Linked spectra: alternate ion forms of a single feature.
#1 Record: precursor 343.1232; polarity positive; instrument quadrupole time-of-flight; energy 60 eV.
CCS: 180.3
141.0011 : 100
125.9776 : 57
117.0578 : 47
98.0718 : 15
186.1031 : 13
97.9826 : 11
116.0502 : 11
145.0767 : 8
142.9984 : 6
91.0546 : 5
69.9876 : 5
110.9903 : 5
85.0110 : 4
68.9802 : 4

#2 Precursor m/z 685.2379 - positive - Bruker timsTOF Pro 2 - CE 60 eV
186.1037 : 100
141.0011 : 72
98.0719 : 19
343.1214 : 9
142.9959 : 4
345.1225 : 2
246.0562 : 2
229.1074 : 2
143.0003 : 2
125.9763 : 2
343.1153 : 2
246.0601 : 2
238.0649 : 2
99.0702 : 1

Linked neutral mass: 342.1159 from 343.1232 as [M+H]+; 342.1153 from 685.2379 as [2M+H]+
{"formula": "C17H18N4O2S", "fragments": "from the [M+H]+ precursor, 186.1031 C11H12N3+, 141.0011 C6H5O2S+, 117.0578 C8H7N+, 116.0502 C8H6N+, 98.0718 C4H8N3+", "smiles": "COc1ccsc1C(=O)NC(c1ccccc1)c1nnc(C)n1C"}
